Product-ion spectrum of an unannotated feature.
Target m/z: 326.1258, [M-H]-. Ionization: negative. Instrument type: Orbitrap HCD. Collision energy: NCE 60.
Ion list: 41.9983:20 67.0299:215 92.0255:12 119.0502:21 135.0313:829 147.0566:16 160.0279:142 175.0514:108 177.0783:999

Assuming [M-H]-, subtracting the adduct gives 326.1258 + 1.0073 = 327.1331 Da for the neutral.
20 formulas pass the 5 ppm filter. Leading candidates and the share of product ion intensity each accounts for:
C16H17N5O3 -0.2 ppm, 100%
C11H18ClN9O +2.4 ppm, 100%
C10H18N9O2P +3.0 ppm, 100%
C13H18FN5O4 -3.7 ppm, 100%
C11H26ClN5S2 +3.9 ppm, 88%
Equal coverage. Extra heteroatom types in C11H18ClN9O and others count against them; C16H17N5O3 stands (-0.2 ppm, RDBE 11).
Top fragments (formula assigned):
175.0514 C9H7N2O2-, loss of C7H9N3O
160.0279 C8H4N2O2-, loss of C8H12N3O
67.0299 C3H3N2-, loss of C13H13N3O3
Solution: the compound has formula C16H17N5O3 and SMILES COc1cccc(-c2nnc(NC(=O)c3ccnn3C(C)C)o2)c1.
